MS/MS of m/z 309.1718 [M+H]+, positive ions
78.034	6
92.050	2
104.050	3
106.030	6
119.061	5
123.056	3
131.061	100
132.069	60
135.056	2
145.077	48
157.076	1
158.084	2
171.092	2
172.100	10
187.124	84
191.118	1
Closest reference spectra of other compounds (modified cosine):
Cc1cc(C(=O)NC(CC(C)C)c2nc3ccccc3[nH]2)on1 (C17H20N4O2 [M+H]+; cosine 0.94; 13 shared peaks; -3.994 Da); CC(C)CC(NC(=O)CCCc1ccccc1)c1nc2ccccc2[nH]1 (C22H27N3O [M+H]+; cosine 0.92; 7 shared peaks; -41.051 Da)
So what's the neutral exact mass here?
308.1637
Assigned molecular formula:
C18H20N4O
Composition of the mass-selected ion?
C18H21N4O+
Assign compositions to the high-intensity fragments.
187.124 C12H15N2+; 172.100 C11H12N2+; 145.077 C9H9N2+; 132.069 C8H8N2+; 131.061 C8H7N2+
Number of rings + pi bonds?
11
Which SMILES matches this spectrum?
CC(C)CC(NC(=O)c1ccccn1)c1nc2ccccc2[nH]1
Which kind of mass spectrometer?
Bruker timsTOF Pro 2
Energy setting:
40 eV
Collision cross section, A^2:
176.9
